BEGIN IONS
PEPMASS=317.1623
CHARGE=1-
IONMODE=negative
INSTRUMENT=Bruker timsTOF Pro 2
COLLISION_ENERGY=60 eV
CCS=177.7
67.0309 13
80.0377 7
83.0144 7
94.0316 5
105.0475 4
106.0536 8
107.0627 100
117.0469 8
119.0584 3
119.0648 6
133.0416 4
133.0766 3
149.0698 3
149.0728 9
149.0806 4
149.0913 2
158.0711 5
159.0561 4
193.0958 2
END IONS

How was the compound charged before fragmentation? [M-H]-
MolecularFormula: C16H22N4O3
Which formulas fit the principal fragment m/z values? 149.0728 C8H9N2O-, 107.0627 C6H7N2-, 67.0309 C3H3N2-
Which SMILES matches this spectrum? Cc1cc(CNC(=O)C2CCOC2c2ccnn2C(C)C)on1
